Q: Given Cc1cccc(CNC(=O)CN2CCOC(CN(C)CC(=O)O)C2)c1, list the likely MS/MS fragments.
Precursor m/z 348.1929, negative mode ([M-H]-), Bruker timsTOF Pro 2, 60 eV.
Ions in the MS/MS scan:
ProductMz	Relative intensity
88.041	100
162.093	53
91.055	48
189.102	15
148.076	14
177.105	13
116.049	11
146.060	8
145.051	7
130.066	6
221.131	5
114.053	4
95.038	4
95.026	4
217.127	4
144.059	4
170.060	4
213.049	4
118.064	3
158.097	3
